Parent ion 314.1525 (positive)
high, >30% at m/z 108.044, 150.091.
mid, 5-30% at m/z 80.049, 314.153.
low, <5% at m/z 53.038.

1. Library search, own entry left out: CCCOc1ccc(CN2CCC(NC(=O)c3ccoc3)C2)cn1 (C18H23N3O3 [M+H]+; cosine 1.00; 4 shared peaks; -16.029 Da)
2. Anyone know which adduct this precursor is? [M+H]+
3. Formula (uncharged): C14H23N3O3S
4. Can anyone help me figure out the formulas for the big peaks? 150.091 C9H12NO+, 108.044 C6H6NO+, 80.049 C5H6N+, 53.038 C4H5+
5. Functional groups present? tertiary amine, sulfonamide, pyridine, pyrrolidine
6. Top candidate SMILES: CCCOc1ccc(CN2CCC(NS(C)(=O)=O)C2)cn1
7. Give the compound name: N-{1-[(6-PROPOXYPYRIDIN-3-YL)METHYL]PYRROLIDIN-3-YL}METHANESULFONAMIDE
8. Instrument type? Orbitrap ID-X
9. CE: merged NCE 20/30/60
